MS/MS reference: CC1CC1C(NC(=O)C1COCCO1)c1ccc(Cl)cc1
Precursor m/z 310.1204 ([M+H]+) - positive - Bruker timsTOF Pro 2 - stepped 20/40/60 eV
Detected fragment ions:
30-100%	179.0629 [C11H12Cl+] / 129.0705 [C10H9+] / 125.0161 [C7H6Cl+] / 144.0936 [C11H12+] / 310.1201 [C16H21ClNO3+] / 196.0892 [C11H15ClN+] / 87.0443 [C4H7O2+]
5-30%	143.0861 [C11H11+] / 128.0627 [C10H8+] / 140.0270 [C7H7ClN+] / 151.0318 [C9H8Cl+] / 115.0548 [C9H7+] / 116.0621 [C9H8+]
CCS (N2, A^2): 173.0
